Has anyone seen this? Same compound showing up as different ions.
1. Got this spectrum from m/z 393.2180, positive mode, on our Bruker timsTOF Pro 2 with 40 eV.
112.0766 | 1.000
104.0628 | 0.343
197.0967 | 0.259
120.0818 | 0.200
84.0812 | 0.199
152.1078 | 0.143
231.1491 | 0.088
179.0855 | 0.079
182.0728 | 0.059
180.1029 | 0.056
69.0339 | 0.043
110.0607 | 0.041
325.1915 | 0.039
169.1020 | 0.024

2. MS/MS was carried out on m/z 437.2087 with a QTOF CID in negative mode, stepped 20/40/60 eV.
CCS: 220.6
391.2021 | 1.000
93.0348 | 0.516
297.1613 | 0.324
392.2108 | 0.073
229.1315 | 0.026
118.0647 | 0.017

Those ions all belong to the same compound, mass 392.2107 from 393.2180 as [M+H]+; 392.2105 from 437.2087 as [M+HCOO]-.
1. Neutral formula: C24H28N2O3
2. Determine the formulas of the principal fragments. from the [M+HCOO]- precursor, 392.2108 C24H28N2O3-, 391.2021 C24H27N2O3-, 297.1613 C18H21N2O2-, 93.0348 C6H5O-
3. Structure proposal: c1cc(COc2ccccc2)ccc1CNC(=O)C1CCN(C(=O)C2CC2)CC1
